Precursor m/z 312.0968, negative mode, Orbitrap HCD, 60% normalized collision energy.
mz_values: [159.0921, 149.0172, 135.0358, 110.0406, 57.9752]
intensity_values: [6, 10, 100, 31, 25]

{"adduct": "[M-H]-", "formula": "C17H16FN3S", "fragments": "159.0921 C10H11N2-, 149.0172 C7H5N2S-, 110.0406 C6H5FN-, 57.9752 CNS-", "smiles": "Fc1ccccc1NC(=S)NCCc1c[nH]c2ccccc12", "name": "1-(2-fluorophenyl)-3-[2-(1H-indol-3-yl)ethyl]thiourea"}
